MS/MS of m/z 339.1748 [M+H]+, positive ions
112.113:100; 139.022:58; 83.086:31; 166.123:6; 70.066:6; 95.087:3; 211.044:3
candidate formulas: C25H22O (+1.4 ppm), C15H20F2N6O (+2.5 ppm), C17H26N2O3S (+3.3 ppm), C12H27ClN6OS (+5.8 ppm), C11H27N6O2PS (+6.3 ppm); 42 CHNOPSFCl formulas within 10 ppm
formula: C17H26N2O3S
precursor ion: C17H27N2O3S+
rdbe: 6
smiles: Cc1ccc(S(=O)(=O)CCC(=O)NC2CCNCC2(C)C)cc1
instrument: Bruker timsTOF Pro 2
collision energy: 40 eV
ccs: 180.4
